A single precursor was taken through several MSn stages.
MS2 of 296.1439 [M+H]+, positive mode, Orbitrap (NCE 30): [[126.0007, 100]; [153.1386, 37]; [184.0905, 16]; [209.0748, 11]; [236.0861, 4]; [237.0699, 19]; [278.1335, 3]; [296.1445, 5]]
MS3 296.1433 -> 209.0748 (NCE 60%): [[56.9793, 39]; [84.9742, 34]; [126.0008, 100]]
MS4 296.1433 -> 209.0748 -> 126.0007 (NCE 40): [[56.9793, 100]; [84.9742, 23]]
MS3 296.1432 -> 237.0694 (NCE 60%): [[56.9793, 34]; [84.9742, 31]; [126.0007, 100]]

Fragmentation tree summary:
C14H22N3O2S+ -(C4H9NO)-> C10H13N2OS+ -(C5H9N)-> C5H4NOS+
C14H22N3O2S+ -(C3H9N)-> C11H13N2O2S+
FORMULA: C14H21N3O2S
SMILES: CCCNC(=O)C1CCCN(C(=O)c2csnc2C)C1
